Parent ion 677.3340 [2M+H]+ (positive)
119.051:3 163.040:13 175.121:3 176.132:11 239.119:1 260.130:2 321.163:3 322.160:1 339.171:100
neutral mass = 338.1630
formula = C20H22N2O3
smiles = OC(=O)Cc1cccc(C(=O)N2CCCCCC2c2ccncc2)c1
instrument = Bruker timsTOF Pro 2
collision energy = 60 eV
ccs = 251.4
